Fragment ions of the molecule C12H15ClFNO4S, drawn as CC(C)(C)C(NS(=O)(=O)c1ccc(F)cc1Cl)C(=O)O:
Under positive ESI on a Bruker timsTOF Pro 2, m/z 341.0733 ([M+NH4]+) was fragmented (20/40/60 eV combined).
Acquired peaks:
# intense, above 30% of base peak
278.042
# moderate, 5-30%
128.990 192.954 144.986 156.996
# faint, below 5%
84.081 116.992
CCS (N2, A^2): 173.7
